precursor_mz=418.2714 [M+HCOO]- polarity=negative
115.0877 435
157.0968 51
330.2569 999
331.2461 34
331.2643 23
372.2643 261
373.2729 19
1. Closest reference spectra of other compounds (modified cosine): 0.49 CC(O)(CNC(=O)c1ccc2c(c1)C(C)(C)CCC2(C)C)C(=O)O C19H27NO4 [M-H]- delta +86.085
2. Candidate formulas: C22H35N3O2 (+0.7 ppm), C15H35N9S (-1.1 ppm), C20H40NO3P (-3.7 ppm); 14 CHNOPSFCl formulas within 10 ppm
3. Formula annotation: C22H35N3O2
4. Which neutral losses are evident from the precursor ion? CH2O2 (formic acid from the adduct) to 372.2643
5. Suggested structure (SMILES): CC(=O)NC(C(=O)NCc1ccccc1CN1CC(C)CC(C)C1)C(C)C
6. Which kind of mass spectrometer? Bruker timsTOF Pro 2
7. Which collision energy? 40 eV
8. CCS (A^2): 206.0
